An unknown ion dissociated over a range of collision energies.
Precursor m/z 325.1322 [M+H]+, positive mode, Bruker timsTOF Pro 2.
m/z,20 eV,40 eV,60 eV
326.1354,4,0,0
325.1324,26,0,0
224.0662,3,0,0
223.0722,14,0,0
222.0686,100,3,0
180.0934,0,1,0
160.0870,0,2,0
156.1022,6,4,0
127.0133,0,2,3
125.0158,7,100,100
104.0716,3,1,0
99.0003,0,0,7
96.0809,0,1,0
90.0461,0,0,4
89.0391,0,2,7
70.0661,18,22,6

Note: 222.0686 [C12H13ClNO+] is the top peak at low CE, replaced by 125.0158 [C7H6Cl+] once the energy is high.
Assign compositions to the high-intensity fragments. 222.0686 C12H13ClNO+; 125.0158 C7H6Cl+; 70.0661 C4H8N+
Formula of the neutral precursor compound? C16H21ClN2O3
SMILES: CCN(CC(=O)O)C1CC(NC(=O)Cc2ccccc2Cl)C1
